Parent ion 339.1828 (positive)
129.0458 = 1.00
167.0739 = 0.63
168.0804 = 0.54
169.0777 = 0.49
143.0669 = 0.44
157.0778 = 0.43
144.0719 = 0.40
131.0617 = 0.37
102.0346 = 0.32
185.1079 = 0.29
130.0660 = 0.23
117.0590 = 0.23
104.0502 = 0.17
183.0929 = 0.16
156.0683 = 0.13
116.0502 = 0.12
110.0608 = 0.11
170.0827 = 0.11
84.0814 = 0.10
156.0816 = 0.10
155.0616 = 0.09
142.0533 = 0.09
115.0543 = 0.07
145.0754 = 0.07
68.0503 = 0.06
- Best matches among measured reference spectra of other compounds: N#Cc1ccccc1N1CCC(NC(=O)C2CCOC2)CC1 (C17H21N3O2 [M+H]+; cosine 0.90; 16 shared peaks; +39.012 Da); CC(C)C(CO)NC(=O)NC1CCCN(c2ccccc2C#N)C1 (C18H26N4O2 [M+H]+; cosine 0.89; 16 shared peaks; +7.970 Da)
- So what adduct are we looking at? [M+H]+
- Neutral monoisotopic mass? 338.1743
- Candidate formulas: C19H22N4O2 (+3.7 ppm), C16H26ClF3N2 (+5.5 ppm), C12H27FN6S2 (+9.6 ppm); 36 CHNOPSFCl formulas within 10 ppm
- Determine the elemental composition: C19H22N4O2
- Precursor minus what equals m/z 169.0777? C8H14N2O2
- Suggested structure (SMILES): Cc1noc(C)c1CC(=O)NC1CCCN(c2ccccc2C#N)C1
- Instrument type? Bruker timsTOF Pro 2
- Collision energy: 60 eV
